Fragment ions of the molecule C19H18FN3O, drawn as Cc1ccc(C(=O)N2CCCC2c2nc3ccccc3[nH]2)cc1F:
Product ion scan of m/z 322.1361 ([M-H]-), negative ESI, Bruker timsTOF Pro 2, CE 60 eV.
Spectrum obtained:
high (over 30%) at m/z 157.077 [C10H9N2-].
mid (5 to 30%) at m/z 130.053 [C8H6N2-] 131.062 [C8H7N2-] 156.069 [C10H8N2-] 167.060 [C11H7N2-].
low (up to 5%) at m/z 117.045 [C7H5N2-] 155.062 169.078 [C11H9N2-].
CCS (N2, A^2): 179.2
